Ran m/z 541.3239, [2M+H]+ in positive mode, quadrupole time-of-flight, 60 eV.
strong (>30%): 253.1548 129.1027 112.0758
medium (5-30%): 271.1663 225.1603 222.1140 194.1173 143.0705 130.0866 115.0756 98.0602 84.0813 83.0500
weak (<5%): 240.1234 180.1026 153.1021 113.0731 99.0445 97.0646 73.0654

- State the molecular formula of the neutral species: C13H22N2O4
- Major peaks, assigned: 271.1663 C13H23N2O4+; 253.1548 C13H21N2O3+; 222.1140 C12H16NO3+; 143.0705 C7H11O3+; 129.1027 C6H13N2O+; 115.0756 C6H11O2+; 112.0758 C6H10NO+; 98.0602 C5H8NO+
- Hallmark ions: 84.0813 = tetrahydropyridinium (piperidine type)
- Rings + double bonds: 4
- Resolved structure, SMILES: C(C)(C)(CC(=O)O)CC(=O)NC1CCC(=O)N(C)C1
- Which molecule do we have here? 3,3-dimethyl-4-[(1-methyl-6-oxopiperidin-3-yl)carbamoyl]butanoic acid
